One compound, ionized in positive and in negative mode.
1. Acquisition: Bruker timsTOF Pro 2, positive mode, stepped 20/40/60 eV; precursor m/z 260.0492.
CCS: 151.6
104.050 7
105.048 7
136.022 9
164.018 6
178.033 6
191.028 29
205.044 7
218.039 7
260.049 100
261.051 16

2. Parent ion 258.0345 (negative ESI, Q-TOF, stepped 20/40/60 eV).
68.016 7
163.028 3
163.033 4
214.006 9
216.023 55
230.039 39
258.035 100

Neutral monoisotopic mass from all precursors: 259.0419 from 260.0492 as [M+H]+, 259.0418 from 258.0345 as [M-H]-.
formula: C12H9N3O2S
fragments: from the [M+H]+ precursor, 218.039 C10H8N3OS+, 191.028 C9H7N2OS+
smiles: O=c1[nH]c(-c2ccon2)nc2sc3c(c12)CCC3
